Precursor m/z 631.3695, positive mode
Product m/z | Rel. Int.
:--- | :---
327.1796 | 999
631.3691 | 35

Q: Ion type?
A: [2M+Na]+
Q: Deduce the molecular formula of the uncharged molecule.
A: C16H24N4O2
Q: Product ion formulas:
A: 327.1796 C16H24N4NaO2+
Q: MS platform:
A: Bruker timsTOF Pro 2
Q: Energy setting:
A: 20 eV
Q: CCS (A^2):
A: 275.8
